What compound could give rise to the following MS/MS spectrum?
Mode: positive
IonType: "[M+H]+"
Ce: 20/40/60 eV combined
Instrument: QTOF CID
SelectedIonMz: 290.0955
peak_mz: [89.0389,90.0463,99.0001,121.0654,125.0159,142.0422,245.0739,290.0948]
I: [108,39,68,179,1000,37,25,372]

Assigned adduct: [M+H]+. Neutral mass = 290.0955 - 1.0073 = 289.0882 Da.
Taking C16H16ClNO2 from the 41 candidates at 10 ppm (+4.4 ppm error, RDBE 9).
Can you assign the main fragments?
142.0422 C7H9ClN+, loss of C9H8O2
125.0159 C7H6Cl+, loss of C9H11NO2; chlorobenzyl
121.0654 C8H9O+, loss of C8H8ClNO; methoxybenzyl
90.0463 C7H6+, loss of C9H11ClNO2
89.0389 C7H5+, loss of C9H12ClNO2
The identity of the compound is c1cc(CC(=O)NCc2cccc(Cl)c2)ccc1OC, formula C16H16ClNO2.
